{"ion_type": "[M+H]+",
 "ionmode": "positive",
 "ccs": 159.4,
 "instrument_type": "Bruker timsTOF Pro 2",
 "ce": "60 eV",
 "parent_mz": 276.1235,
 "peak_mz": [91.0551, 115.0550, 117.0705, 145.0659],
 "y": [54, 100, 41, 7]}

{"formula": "C15H17NO4", "groups": "carboxylic acid, amide, benzene ring, morpholine", "smiles": "O=C(O)C1CN(C(=O)c2cccc3c2CCC3)CCO1"}
